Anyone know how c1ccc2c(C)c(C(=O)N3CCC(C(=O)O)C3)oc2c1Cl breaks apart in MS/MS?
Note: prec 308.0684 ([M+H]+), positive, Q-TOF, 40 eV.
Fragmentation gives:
| m/z | rel. int. |
|---|---|
| 101.039 | 3 |
| 102.047 | 5 |
| 137.016 | 12 |
| 165.011 | 4 |
| 193.006 | 100 |
CCS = 167.9
